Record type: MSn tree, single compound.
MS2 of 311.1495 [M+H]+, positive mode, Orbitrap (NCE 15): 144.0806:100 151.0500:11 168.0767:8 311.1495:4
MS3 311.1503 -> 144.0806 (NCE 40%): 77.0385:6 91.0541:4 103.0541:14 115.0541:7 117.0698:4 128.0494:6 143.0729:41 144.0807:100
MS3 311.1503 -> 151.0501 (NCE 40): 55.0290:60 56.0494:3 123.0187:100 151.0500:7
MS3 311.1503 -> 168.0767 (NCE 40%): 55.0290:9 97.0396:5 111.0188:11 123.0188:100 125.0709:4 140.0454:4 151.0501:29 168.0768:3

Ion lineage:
C17H19N4O2+ -(C7H9N3O2)-> C10H10N+
C17H19N4O2+ -(C10H12N2)-> C7H7N2O2+
C17H19N4O2+ -(C10H9N)-> C7H10N3O2+
{"formula": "C17H18N4O2", "smiles": "c12c(C(=O)NCc3ccc4[nH]c(C)cc4c3)cnn1CCCO2"}
